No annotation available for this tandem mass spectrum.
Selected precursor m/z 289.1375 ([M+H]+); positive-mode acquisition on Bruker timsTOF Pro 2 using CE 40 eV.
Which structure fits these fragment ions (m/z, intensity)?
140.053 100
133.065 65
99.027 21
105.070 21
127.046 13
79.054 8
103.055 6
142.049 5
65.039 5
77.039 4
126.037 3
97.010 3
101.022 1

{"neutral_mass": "288.1296", "diagnostic_ions": "77.039 = phenyl", "formula": "C16H20N2OS", "rdbe": "8", "smiles": "CCc1ccc(C(=O)NCCc2sc(C)nc2C)cc1"}
